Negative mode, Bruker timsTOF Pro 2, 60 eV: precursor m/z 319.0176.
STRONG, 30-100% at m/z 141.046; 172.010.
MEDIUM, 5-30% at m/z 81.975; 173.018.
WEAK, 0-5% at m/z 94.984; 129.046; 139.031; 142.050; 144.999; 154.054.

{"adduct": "[M-H]-", "formula": "C12H9ClN6OS", "smiles": "O=C(Cn1cnnn1)Nc1cccnc1-c1ccc(Cl)s1", "name": "N-[2-(5-chlorothiophen-2-yl)pyridin-3-yl]-2-(1H-1,2,3,4-tetrazol-1-yl)acetamide"}
